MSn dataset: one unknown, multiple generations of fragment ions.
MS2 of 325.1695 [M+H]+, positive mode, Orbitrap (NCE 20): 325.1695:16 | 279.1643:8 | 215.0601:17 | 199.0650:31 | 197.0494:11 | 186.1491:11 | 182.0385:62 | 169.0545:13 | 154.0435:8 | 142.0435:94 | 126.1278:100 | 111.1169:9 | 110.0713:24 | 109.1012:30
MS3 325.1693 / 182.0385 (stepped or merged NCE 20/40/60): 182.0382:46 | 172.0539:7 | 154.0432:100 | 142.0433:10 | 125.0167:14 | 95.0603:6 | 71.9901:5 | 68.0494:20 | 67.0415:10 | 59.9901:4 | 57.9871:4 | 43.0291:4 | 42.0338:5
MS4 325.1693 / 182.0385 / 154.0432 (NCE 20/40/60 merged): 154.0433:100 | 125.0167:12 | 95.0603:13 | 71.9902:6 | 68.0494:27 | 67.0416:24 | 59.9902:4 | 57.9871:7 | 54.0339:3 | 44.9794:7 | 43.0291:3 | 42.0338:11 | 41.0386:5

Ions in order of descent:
C15H25N4O2S+, minus C8H17NO gives C7H8N3OS+, minus CO gives C6H8N3S+
Q: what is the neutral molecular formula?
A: C15H24N4O2S
Q: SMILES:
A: CC1CCCC(NC(=O)C[S+]([O-])c2n[nH]c(C3CC3)n2)C1C
